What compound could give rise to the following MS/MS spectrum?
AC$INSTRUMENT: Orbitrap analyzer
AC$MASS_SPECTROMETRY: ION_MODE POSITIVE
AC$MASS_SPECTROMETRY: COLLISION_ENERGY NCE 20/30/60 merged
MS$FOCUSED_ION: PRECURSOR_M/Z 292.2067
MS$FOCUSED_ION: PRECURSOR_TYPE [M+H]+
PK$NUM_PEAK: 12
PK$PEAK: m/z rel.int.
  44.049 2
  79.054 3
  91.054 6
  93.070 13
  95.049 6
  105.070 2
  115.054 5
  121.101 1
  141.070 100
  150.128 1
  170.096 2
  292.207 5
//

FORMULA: C21H25N
NAME: terbinafine
SMILES: CN(CC=CC#CC(C)(C)C)Cc1cccc2ccccc12
